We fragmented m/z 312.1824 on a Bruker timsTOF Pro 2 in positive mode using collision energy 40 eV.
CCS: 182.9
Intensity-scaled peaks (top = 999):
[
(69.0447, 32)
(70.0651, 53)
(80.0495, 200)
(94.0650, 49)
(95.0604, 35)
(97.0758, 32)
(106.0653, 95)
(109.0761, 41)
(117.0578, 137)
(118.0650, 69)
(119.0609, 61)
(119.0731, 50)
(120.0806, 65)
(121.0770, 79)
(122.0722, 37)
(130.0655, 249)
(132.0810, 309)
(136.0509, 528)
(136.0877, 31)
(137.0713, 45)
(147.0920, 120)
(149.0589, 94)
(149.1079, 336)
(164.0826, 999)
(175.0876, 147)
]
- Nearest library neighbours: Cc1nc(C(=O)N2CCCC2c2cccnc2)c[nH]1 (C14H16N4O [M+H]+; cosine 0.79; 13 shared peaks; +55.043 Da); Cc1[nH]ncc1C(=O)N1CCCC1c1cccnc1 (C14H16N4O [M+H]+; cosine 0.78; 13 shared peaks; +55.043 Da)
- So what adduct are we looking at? [M+H]+
- Calculate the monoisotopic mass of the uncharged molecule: 311.1746
- Which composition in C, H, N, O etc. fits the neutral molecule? C17H21N5O
- Top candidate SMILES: Cn1cc(NC(=O)N2CCCC2c2cccnc2)c(C2CC2)n1
